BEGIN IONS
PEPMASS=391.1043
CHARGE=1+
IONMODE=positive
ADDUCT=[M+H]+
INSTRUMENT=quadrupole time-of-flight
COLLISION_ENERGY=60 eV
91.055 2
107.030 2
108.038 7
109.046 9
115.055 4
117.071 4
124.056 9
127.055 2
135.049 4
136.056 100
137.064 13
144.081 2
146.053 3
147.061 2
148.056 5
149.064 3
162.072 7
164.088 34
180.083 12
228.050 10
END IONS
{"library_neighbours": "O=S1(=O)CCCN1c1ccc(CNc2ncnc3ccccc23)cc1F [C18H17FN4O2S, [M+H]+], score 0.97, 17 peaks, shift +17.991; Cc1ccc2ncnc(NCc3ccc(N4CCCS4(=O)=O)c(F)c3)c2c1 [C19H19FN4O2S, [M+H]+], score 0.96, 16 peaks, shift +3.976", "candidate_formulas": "C12H21ClF6N2OS (+0.7 ppm), C18H16F2N4O2S (+2.1 ppm), C23H16F2N2S (-8.2 ppm); 175 CHNOPSFCl formulas within 10 ppm", "formula": "C18H16F2N4O2S", "precursor_ion": "C18H17F2N4O2S+", "groups": "aniline nitrogen; sulfonamide; benzene ring; pyrimidine; aryl fluoride", "smiles": "O=S1(=O)CCCN1c1ccc(CNc2ncnc3ccc(F)cc23)cc1F"}
